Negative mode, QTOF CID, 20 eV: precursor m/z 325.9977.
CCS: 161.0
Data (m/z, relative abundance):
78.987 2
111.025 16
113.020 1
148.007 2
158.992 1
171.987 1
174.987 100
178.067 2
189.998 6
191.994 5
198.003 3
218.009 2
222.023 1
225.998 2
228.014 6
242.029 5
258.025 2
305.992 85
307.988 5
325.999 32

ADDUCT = [M-H]-
CANDIDATE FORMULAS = C8H5F4N5O3S (+0.2 ppm), C10H11F2NO5S2 (+0.9 ppm), C9H8ClF2N3O6 (-6.1 ppm), C8H11ClFN5O2S2 (+7.0 ppm), C10H12ClFNO6P (-7.7 ppm); 86 CHNOPSFCl formulas within 10 ppm
FORMULA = C10H11F2NO5S2
PRECURSOR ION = C10H10F2NO5S2-
FRAGMENTS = 305.992 C10H9FNO5S2-; 228.014 C9H7FNO3S-; 191.994 C6H4F2NO2S-
NEUTRAL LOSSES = FH (hydrogen fluoride) to 305.992
SMILES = O=S1(=O)CC(O)C(NS(=O)(=O)c2c(F)cccc2F)C1
NAME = rac-2,6-difluoro-N-[(3R,4R)-4-hydroxy-1,1-dioxo-1lambda6-thiolan-3-yl]benzene-1-sulfonamide
